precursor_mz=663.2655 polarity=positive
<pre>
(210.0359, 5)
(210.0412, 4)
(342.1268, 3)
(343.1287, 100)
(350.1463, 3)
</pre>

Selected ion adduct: [2M+Na]+. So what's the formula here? C17H16N6O. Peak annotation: 343.1287 C17H16N6NaO+; 210.0412 C10H4N5O+. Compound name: 3-(2,3-dihydro-1H-inden-1-yl)-1-[1-(pyrimidin-2-yl)-1H-pyrazol-4-yl]urea. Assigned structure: O=C(Nc1cnn(-c2ncccn2)c1)NC1CCc2ccccc21. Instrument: Bruker timsTOF Pro 2. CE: 40 eV. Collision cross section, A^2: 251.1.
